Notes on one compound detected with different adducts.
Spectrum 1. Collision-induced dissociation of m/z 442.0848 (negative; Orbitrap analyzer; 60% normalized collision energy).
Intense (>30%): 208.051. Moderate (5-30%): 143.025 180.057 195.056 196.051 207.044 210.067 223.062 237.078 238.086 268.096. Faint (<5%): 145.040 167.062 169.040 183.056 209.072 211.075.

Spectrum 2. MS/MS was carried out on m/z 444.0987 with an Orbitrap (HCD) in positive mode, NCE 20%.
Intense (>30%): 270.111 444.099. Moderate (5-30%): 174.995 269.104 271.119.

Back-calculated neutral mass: 443.0921 from 442.0848 as [M-H]-; 443.0914 from 444.0987 as [M+H]+.
Q: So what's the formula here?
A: C21H19Cl2N5O2
Q: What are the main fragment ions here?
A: from the [M+H]+ precursor, 271.119 C14H15N4O2+; 269.104 C14H13N4O2+
Q: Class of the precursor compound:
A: Benzopyrazoles / Indazoles
Q: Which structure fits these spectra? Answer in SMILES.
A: CC(Oc1ccc2[nH]nc(C=Cc3cnn(CCO)c3)c2c1)c1c(Cl)cncc1Cl
